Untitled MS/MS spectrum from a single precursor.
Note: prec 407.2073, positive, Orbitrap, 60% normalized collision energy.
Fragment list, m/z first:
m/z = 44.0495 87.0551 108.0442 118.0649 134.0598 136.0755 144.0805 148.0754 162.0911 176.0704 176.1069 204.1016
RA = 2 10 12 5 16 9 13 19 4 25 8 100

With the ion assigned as [M+H]+, the free molecule has mass 407.2073 - 1.0073 = 406.2000.
How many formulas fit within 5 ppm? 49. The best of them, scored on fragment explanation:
C13H24F2N10O3 -0.2 ppm, 100%
C18H27ClN8O +1.0 ppm, 100%
C23H26N4O3 -1.2 ppm, 100%
Parsimony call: C23H26N4O3 (-1.2 ppm, RDBE 13) beats C13H24F2N10O3, which covers the fragments equally but needs more heteroatom kinds.
Product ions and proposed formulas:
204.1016 C12H14NO2+, loss of C11H13N3O
176.0704 C10H10NO2+, loss of C13H17N3O
148.0754 C9H10NO+, loss of C14H17N3O2
144.0805 C10H10N+, loss of C13H17N3O3
134.0598 C8H8NO+, loss of C15H19N3O2
108.0442 C6H6NO+, loss of C17H21N3O2
87.0551 C3H7N2O+, loss of C20H20N2O2
Annotation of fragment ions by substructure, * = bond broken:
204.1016 *C1CC(=O)N(c2ccc(OCC)cc2)C1
148.0754 *CN(*)c1ccc(OCC)cc1
144.0805 *CCn1ccc2ccccc21
134.0598 *N(*)c1ccc(OCC)cc1
These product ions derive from CCOc1ccc(N2CC(NC(=O)NCCn3ccc4ccccc43)CC2=O)cc1, molecular formula C23H26N4O3.
